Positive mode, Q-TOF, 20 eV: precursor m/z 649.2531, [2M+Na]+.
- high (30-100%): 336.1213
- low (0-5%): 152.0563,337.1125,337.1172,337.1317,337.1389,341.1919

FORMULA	C18H19NO4
